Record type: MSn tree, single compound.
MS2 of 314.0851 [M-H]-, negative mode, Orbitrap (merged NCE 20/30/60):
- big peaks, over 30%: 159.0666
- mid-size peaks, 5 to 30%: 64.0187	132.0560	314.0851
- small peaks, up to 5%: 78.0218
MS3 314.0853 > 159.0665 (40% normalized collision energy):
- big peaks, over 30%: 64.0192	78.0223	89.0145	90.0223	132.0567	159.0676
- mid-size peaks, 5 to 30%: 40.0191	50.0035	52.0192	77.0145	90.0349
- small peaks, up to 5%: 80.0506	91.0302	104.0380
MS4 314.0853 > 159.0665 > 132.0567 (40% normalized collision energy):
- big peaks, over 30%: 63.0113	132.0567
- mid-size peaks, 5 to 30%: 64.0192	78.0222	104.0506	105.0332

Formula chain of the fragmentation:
C15H10F2N5O- -(C7H3F2NO)-> C8H7N4- -(CHN)-> C7H6N3-
{"formula": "C15H11F2N5O", "smiles": "O=C(Nc1ccc(F)c(F)c1)c1ccc2nnc(C3CC3)n2n1"}
